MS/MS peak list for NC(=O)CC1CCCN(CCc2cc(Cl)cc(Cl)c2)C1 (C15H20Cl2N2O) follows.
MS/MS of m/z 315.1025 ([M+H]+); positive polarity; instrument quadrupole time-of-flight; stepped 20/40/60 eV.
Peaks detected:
315.1031 100
298.0761 44
202.0191 3
172.9929 33
155.1188 6
138.0924 3
137.0159 32
126.0925 12
102.0471 30
101.0393 19
96.0816 21
83.0494 3
81.0702 6
79.0542 3
75.0236 4
CCS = 169.8
